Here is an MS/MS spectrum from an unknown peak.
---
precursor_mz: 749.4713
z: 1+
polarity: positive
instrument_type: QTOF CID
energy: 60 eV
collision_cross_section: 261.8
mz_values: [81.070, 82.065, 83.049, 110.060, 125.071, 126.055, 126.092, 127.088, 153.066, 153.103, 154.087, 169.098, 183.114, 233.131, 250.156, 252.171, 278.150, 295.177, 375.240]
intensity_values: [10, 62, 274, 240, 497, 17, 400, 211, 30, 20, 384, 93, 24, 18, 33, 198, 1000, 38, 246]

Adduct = [2M+H]+
Formula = C20H30N4O3
Smiles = O=C(NC1C2CCCC21)N1CCC(Cc2nc(C3CCOCC3)no2)CC1
